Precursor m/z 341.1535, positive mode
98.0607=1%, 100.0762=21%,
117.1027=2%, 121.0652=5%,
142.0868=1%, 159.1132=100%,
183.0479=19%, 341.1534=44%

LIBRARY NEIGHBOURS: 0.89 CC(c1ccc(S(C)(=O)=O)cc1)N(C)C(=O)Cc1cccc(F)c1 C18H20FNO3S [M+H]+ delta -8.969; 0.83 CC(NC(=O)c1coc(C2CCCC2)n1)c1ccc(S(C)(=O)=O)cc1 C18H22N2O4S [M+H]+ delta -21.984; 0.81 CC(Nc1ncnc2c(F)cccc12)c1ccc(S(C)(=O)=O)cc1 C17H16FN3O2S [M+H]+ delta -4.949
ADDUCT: [M+H]+
CANDIDATE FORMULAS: C16H24N2O4S (+1.6 ppm), C13H25FN2O5S (-1.8 ppm), C13H23ClF2N4O2 (-4.5 ppm), C15H27F2O2PS (+7.3 ppm); 58 CHNOPSFCl formulas within 10 ppm
FORMULA: C16H24N2O4S
GROUPS: amide; sulfone; tertiary amine; benzene ring; morpholine
SMILES: CC(=O)NCC1CN(C(C)c2ccc(S(C)(=O)=O)cc2)CCO1
INSTRUMENT: Bruker timsTOF Pro 2
COLLISION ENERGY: 20 eV
CCS: 182.5
